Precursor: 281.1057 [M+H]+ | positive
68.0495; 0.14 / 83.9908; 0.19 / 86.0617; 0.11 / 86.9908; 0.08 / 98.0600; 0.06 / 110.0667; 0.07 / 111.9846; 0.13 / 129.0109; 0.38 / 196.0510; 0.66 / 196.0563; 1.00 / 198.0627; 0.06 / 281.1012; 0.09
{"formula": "C12H16N4O2S", "precursor_ion": "C12H17N4O2S+", "groups": "amide; lactam", "smiles": "O=C(CCN1CCCC1=O)Nc1nc(C2CC2)ns1", "name": "N-(3-cyclopropyl-1,2,4-thiadiazol-5-yl)-3-(2-oxopyrrolidin-1-yl)propanamide", "instrument": "Bruker timsTOF Pro 2", "collision_energy": "20/40/60 eV combined", "ccs": "157.4"}
